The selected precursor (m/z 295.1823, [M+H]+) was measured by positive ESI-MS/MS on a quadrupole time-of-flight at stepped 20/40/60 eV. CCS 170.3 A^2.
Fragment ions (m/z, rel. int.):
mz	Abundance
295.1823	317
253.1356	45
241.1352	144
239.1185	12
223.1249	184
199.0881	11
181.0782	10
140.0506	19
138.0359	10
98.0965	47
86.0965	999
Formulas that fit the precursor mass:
C17H27O2P (+0.5 ppm), C16H23FN2O2 (+2.3 ppm), C15H28ClFO2 (-4.0 ppm), C19H22N2O (+6.2 ppm), C11H26N4O3S (+8.4 ppm); 13 CHNOPSFCl formulas within 10 ppm
Neutral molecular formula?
C16H23FN2O2
Annotate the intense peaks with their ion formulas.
241.1352 C12H18FN2O2+; 223.1249 C12H16FN2O+; 86.0965 C5H12N+
Rings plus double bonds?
6
Groups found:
amide, tertiary amine, benzene ring, aryl fluoride
Best-matching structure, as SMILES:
CC(C)N(C)CC(=O)Nc1ccc(F)cc1OCC1CC1
